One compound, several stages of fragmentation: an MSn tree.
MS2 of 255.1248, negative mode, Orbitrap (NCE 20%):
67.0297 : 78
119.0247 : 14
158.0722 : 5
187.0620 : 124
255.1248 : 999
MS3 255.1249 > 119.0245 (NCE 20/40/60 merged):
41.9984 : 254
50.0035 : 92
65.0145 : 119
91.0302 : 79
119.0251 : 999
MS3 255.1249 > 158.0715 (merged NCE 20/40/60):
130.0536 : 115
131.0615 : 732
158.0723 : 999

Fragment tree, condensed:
C14H15N4O- -(C8H12N2)-> C6H3N2O-
C14H15N4O- -(C5H7NO)-> C9H8N3-
1. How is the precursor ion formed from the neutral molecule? [M-H]-
2. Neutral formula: C14H16N4O
3. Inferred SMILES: O=C(Nc1ccncc1)c1ccnn1C1CCCC1
